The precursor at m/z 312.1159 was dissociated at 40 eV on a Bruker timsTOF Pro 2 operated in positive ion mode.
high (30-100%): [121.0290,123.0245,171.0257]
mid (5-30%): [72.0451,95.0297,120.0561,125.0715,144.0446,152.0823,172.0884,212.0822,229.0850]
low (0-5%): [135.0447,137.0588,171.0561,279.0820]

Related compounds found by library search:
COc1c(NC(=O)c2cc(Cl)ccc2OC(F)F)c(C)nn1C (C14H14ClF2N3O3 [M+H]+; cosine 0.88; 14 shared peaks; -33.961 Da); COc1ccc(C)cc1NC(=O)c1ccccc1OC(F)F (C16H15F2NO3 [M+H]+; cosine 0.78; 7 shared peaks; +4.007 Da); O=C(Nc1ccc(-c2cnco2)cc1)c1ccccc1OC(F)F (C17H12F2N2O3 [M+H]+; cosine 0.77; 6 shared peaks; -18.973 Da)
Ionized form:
[M+H]+
Neutral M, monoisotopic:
311.1081
So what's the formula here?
C14H15F2N3O3
Note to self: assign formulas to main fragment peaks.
212.0822 C12H10N3O+, 171.0257 C8H5F2O2+, 152.0823 C7H10N3O+, 123.0245 C7H4FO+, 121.0290 C7H5O2+
Inferred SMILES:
COc1c(NC(=O)c2ccccc2OC(F)F)c(C)nn1C
Name:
2-(difluoromethoxy)-N-(5-methoxy-1,3-dimethyl-1H-pyrazol-4-yl)benzamide
